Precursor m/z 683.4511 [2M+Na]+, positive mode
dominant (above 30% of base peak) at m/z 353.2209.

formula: C20H30N2O2
fragments: 353.2209 C20H30N2NaO2+
instrument: Bruker timsTOF Pro 2
collision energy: 20 eV
ccs: 275.8
